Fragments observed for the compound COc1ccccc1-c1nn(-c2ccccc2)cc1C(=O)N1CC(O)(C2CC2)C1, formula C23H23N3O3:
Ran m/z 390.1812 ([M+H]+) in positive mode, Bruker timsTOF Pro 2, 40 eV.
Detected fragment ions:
277.098	100 [C17H13N2O2+]
262.075	37 [C16H10N2O2+]
249.103	21 [C16H13N2O+]
221.108	3 [C15H13N2+]
130.066	3
146.061	2
CCS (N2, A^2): 200.6
